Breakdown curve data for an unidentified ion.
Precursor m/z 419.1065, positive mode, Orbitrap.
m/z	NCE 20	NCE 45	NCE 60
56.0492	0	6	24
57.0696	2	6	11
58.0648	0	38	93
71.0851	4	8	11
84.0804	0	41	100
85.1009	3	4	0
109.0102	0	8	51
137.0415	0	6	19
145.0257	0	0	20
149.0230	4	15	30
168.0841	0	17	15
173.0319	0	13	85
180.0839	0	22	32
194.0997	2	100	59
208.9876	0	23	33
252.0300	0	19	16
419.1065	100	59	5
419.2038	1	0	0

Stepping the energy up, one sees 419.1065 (C18H22F3N2O2S2+) lose its lead to 84.0804 (C5H10N+).
By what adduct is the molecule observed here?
[M+H]+
Q: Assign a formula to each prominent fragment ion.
252.0300 C9H9F3NO2S+, 208.9876 C7H4F3O2S+, 194.0997 C11H16NS+, 180.0839 C10H14NS+, 168.0841 C9H14NS+, 149.0230 C6H7F2S+, 145.0257 C7H4F3+, 137.0415 C8H9S+
Which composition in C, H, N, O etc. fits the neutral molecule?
C18H21F3N2O2S2
Structural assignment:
O=S(=O)(NCCN1CCC(c2cccs2)CC1)c1ccc(C(F)(F)F)cc1
